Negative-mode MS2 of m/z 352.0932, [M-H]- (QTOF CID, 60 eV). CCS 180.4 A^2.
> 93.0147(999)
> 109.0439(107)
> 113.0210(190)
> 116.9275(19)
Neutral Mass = 353.1010
Candidate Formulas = C16H17F2N3O2S (-1.4 ppm), C13H15F4N3O4 (+1.7 ppm), C11H12FN9O4 (+2.4 ppm), C11H20N3O8P (+4.7 ppm); 97 CHNOPSFCl formulas within 10 ppm
Formula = C16H17F2N3O2S
Smiles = c1(N2CCC(NS(=O)(=O)c3c(F)cccc3F)CC2)ccccn1
